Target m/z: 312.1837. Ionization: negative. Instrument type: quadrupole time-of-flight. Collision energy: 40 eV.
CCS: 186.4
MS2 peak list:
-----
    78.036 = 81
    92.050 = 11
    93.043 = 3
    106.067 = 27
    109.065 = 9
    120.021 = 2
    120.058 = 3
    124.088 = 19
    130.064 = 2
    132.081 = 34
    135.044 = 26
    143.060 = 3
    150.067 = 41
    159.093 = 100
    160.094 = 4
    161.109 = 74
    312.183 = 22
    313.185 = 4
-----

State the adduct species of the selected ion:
[M-H]-
Neutral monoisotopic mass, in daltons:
313.1903
Formula, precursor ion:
C17H22N5O-
Peak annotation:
161.109 C10H13N2-, 159.093 C10H11N2-, 150.067 C7H8N3O-, 132.081 C9H10N-, 78.036 C5H4N-
Annotation, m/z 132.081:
C9H10N-
Which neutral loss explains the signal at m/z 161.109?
C7H9N3O
Top-ranked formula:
C17H23N5O
Unsaturation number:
9
Predicted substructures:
urea; pyridine; piperidine; pyrazole
Propose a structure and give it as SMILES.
CCc1cc(NC(=O)N2CCC(c3ccncc3)CC2)n(C)n1
